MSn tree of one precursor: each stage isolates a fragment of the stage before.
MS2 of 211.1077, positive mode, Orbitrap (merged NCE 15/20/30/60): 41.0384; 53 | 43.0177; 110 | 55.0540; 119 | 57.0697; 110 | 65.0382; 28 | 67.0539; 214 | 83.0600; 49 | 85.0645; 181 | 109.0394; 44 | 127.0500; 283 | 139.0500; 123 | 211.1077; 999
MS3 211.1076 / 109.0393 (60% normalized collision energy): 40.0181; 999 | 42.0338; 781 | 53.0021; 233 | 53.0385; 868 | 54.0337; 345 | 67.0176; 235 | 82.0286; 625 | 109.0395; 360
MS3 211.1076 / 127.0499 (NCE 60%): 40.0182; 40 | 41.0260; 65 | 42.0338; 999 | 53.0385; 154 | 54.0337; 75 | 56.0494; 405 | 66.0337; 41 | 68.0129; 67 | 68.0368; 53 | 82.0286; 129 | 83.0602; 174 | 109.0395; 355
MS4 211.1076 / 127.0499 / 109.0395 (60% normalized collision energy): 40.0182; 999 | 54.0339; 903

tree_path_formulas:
C10H15N2O3+, minus C5H10O2 gives C5H5N2O+
C10H15N2O3+, minus C5H8O gives C5H7N2O2+, minus H2O gives C5H5N2O+
ADDUCT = [M+H]+
FORMULA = C10H14N2O3
SMILES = c1c(C(=O)O)c(C)nn1C1CCOCC1
